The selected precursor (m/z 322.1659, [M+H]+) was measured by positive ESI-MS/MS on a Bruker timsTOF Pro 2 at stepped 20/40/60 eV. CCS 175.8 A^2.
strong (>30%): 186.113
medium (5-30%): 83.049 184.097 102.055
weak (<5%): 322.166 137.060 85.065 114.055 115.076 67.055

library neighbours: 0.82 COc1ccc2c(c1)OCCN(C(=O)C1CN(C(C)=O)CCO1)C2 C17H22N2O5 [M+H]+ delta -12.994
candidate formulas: C17H23NO5 (+3.1 ppm), C15H25F2NO2S (+3.8 ppm), C7H22ClF2N9O (-5.5 ppm), C12H23F4NO4 (+7.2 ppm), C13H25FN3O3P (-9.8 ppm); 25 CHNOPSFCl formulas within 10 ppm
formula: C17H23NO5
groups: amide; methoxy; benzene ring
smiles: COc1ccc2c(c1)OCCN(C(=O)COCC1CCOC1)C2
